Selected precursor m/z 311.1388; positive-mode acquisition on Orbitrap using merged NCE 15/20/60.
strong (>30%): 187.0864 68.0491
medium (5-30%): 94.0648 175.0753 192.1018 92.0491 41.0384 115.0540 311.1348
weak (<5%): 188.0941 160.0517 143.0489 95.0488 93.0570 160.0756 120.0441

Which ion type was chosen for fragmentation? [M+H]+. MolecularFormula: C18H18N2O3. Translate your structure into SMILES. c1(OC)ccccc1OCC#CCNC(=O)Nc1ccccc1.
